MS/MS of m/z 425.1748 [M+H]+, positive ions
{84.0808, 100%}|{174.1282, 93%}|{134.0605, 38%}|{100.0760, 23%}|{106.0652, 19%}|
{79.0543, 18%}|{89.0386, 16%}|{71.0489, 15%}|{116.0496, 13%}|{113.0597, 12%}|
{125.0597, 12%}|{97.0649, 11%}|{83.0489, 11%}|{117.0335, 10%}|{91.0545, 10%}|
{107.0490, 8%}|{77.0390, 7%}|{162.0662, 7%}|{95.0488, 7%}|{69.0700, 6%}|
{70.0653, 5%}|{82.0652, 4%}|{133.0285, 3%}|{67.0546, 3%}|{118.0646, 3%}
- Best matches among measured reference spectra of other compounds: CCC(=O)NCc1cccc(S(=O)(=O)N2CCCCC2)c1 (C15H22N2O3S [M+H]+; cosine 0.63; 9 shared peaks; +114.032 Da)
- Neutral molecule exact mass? 424.1668
- Elemental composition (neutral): C20H28N2O6S
- Formula, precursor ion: C20H29N2O6S+
- Can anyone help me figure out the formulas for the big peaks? 174.1282 C12H16N+; 134.0605 C8H8NO+; 84.0808 C5H10N+
- Signature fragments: 84.0808 = tetrahydropyridinium (piperidine type)
- Structure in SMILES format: O=C(O)CC1(NC(=O)Cc2ccc(S(=O)(=O)N3CCCCC3)cc2)CCOCC1
- Which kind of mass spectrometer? Bruker timsTOF Pro 2
- Collision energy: 60 eV
- Collision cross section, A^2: 194.8
